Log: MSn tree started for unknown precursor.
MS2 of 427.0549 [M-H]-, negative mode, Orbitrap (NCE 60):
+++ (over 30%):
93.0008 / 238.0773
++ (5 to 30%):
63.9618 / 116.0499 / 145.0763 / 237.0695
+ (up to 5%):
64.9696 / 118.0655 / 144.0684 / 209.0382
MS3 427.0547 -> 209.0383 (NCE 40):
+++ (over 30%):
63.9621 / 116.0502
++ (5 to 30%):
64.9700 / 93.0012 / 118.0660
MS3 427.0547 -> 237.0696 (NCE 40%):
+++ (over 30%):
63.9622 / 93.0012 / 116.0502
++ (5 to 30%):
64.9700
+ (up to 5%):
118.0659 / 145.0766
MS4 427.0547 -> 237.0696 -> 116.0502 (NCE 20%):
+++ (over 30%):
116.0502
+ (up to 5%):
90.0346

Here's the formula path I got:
C18H20ClN2O4S2- -(C9H11ClO2S)-> C9H9N2O2S-
C18H20ClN2O4S2- -(C7H7ClO2S)-> C11H13N2O2S- -(C3H7NO2S)-> C8H6N-
- Formula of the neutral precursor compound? C18H21ClN2O4S2
- Deduced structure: CCS(=O)(=O)N1CCc2ccc(NS(=O)(=O)Cc3ccc(Cl)cc3)cc2C1
